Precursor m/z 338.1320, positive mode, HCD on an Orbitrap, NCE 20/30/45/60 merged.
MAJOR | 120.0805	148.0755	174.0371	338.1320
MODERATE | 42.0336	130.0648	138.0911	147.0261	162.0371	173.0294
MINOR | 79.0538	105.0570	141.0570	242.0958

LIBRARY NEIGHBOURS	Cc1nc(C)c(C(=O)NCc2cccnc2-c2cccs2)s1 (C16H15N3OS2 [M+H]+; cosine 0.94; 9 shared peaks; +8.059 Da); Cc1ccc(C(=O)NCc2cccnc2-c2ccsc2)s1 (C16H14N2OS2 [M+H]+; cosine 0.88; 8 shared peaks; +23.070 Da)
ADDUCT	[M+H]+
FORMULA	C19H19N3OS
SMILES	CN(C)c1cccc(C(=O)NCc2cccnc2-c2cccs2)c1
